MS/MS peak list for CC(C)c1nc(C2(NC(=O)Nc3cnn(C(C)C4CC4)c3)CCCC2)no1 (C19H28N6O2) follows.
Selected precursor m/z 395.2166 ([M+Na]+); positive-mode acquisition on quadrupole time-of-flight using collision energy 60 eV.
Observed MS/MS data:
65.039:5 C5H5+
67.054:8 C5H7+
69.068:3
84.081:100 C5H10N+
159.115:5
Collision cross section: 206.6
